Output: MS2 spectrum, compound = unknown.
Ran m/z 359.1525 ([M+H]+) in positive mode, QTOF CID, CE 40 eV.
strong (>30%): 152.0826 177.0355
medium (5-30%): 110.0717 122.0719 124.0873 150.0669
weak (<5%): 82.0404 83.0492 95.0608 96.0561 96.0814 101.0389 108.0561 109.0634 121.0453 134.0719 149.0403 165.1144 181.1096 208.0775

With [M+H]+ as the ion type, we get M = 359.1525 - 1.0073 = 358.1452.
formula_candidates=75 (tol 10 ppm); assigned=C18H19FN4O3; error=+3.1 ppm; rdbe=11
Key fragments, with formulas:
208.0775 C11H11FNO2+, loss of C7H9N3O
177.0355 C10H6FO2+, loss of C8H14N4O
124.0873 C6H10N3+, loss of C12H10FNO3
110.0717 C5H8N3+, loss of C13H12FNO3
108.0561 C5H6N3+, loss of C13H14FNO3
Compound: Cc1c(C(=O)N(C)CC2OCCC2c2ncn[nH]2)oc2c(F)cccc12; Formula: C18H19FN4O3
